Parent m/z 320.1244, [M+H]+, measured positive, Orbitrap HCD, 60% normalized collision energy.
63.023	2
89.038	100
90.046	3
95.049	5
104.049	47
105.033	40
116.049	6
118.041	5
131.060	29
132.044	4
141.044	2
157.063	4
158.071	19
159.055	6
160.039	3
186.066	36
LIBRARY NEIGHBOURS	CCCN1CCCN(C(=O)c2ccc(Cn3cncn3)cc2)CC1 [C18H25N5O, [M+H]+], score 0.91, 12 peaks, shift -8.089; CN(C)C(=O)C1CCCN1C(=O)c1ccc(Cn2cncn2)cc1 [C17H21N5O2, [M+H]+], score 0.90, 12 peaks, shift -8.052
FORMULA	C16H13N7O
FRAGMENTS	186.066 C10H8N3O+, 158.071 C9H8N3+, 157.063 C9H7N3+, 132.044 C8H6NO+, 116.049 C8H6N+, 105.033 C7H5O+, 104.049 C7H6N+, 89.038 C7H5+
DIAGNOSTIC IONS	105.033 = benzoyl
SMILES	O=C(Nc1ccnc2ccnn12)c1ccc(Cn2cncn2)cc1
